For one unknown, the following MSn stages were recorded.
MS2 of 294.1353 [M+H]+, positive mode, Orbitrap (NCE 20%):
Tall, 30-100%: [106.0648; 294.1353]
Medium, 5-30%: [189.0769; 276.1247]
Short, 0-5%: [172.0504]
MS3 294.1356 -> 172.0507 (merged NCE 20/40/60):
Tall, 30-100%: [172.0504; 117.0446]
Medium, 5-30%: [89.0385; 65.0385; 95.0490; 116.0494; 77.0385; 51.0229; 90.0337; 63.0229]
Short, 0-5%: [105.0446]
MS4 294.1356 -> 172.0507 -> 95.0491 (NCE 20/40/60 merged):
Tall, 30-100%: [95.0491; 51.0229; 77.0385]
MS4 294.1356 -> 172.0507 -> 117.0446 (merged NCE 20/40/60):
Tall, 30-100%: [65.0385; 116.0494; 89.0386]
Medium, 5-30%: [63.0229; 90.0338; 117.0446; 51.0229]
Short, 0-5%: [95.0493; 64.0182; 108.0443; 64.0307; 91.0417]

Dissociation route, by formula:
C16H16N5O+ -(C7H10N2)-> C9H6N3O+ -(C2HNO)-> C7H5N2+
FORMULA	C16H15N5O
SMILES	CC(NC(=O)c1cnn(-c2ccccc2)n1)c1ccccn1
